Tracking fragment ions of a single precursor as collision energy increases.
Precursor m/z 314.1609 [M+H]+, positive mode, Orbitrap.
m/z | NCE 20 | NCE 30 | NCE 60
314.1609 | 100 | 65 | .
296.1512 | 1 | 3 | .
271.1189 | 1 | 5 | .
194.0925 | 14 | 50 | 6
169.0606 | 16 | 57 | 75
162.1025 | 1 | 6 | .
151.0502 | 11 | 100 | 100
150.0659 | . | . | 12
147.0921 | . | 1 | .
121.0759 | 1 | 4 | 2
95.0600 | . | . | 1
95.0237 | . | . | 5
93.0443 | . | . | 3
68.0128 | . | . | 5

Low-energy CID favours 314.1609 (C16H20N5O2+), whereas high-energy CID favours 151.0502 (C7H7N2O2+).
1. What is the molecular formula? C16H19N5O2
2. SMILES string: C(=O)(c1cc2n(n1)CCCO2)N1CCN(c2ccccn2)CC1
